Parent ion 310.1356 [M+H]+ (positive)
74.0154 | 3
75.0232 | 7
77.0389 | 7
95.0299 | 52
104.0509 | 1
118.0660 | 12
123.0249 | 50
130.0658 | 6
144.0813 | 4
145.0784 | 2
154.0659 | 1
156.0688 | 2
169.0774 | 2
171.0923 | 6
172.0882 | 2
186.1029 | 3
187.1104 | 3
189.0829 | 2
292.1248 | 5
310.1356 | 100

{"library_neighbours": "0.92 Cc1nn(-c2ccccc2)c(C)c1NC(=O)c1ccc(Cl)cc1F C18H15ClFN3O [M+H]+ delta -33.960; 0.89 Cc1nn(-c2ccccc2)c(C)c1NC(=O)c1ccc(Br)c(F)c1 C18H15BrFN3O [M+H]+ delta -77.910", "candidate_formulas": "C18H16FN3O (+1.9 ppm), C14H25Cl2NO2 (+6.8 ppm), C13H19N5O2S (+7.7 ppm); 33 CHNOPSFCl formulas within 10 ppm", "formula": "C18H16FN3O", "smiles": "Cc1nn(-c2ccccc2)c(C)c1NC(=O)c1cccc(F)c1", "instrument": "Bruker timsTOF Pro 2", "collision_energy": "20/40/60 eV combined", "ccs": "178.2"}
